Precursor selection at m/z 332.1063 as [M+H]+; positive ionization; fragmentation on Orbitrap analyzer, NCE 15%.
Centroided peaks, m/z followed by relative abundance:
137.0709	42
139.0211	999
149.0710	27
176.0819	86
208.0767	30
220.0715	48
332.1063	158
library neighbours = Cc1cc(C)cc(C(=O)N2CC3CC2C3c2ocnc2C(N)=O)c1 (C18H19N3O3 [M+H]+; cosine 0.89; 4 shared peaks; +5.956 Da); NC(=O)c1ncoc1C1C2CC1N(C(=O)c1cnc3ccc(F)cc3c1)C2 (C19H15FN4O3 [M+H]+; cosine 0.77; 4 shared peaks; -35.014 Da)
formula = C16H17N3O3S
precursor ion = C16H18N3O3S+
fragments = 220.0715 C10H10N3O3+, 176.0819 C9H10N3O+, 139.0211 C7H7OS+, 137.0709 C7H9N2O+
rdbe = 10
groups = amide; pyrrolidine; thiophene
smiles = Cc1cc(C)c(C(=O)N2CC3CC2C3c2ocnc2C(N)=O)s1
